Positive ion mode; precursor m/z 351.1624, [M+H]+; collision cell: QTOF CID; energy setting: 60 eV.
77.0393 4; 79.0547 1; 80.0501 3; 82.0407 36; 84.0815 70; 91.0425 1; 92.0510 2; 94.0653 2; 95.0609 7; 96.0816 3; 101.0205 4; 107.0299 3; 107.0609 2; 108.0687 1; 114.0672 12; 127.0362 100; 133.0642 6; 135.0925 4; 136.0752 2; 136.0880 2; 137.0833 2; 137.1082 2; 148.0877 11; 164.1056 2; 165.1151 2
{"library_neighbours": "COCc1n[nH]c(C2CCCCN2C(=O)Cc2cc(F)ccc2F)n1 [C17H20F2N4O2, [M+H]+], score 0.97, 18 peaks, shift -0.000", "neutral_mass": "350.1554", "formula": "C17H20F2N4O2", "fragments": "127.0362 C7H5F2+; 114.0672 C4H8N3O+; 84.0815 C5H10N+", "diagnostic_ions": "84.0815 = tetrahydropyridinium (piperidine type)", "rdbe": "9", "groups": "amide; methoxy; benzene ring; piperidine; aryl fluoride", "smiles": "COCc1n[nH]c(C2CCCCN2C(=O)Cc2c(F)cccc2F)n1"}
